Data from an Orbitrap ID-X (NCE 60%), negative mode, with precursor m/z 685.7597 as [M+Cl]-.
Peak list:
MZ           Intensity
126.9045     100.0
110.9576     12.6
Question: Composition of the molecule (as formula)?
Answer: C15H12I3NO4
Question: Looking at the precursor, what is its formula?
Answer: C15H12ClI3NO4-
Question: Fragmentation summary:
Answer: 126.9045 I-
Question: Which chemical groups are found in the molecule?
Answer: carboxylic acid; phenol; primary amine; benzene ring
Question: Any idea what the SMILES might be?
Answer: c1c(Oc2c(I)cc(CC(N)C(=O)O)cc2I)ccc(O)c1I
Question: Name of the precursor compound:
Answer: liothyronine
